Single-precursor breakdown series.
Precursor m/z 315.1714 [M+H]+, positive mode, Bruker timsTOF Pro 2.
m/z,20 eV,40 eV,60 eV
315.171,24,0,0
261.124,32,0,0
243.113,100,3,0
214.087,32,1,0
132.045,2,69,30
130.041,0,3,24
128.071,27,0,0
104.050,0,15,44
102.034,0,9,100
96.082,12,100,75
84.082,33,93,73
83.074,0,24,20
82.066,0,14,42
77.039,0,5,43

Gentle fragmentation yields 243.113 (C14H15N2O2+) as the main ion, while stronger fragmentation makes 102.034 (C7H4N+) the main ion.
Assigned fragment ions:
261.124 C14H17N2O3+; 243.113 C14H15N2O2+; 214.087 C13H12NO2+; 132.045 C8H6NO+; 128.071 C6H10NO2+; 104.050 C7H6N+; 102.034 C7H4N+; 96.082 C6H10N+
What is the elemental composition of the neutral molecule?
C18H22N2O3
Propose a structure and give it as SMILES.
N#Cc1ccccc1OCC(=O)N1CCCC(OCC2CC2)C1
